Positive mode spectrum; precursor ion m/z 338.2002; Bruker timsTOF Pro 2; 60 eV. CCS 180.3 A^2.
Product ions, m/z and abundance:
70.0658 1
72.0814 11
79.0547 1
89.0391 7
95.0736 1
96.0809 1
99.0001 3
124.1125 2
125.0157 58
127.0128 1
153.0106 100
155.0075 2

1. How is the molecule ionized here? [M+H]+
2. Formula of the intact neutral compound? C18H28ClN3O
3. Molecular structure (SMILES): Cc1cccc(C(=O)NCC2CCN(CCN(C)C)CC2)c1Cl
